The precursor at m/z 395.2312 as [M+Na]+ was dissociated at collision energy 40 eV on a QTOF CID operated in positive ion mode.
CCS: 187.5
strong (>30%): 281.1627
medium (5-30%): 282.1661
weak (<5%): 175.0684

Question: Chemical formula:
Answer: C22H32N2O3
Question: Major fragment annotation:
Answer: 281.1627 C16H22N2NaO+
Question: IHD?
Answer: 8
Question: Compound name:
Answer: N-benzyl-N-cyclopropyl-1-(2-hydroxy-2,3-dimethylbutanoyl)piperidine-4-carboxamide
Question: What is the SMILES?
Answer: c1ccc(CN(C(=O)C2CCN(C(=O)C(C)(O)C(C)C)CC2)C2CC2)cc1
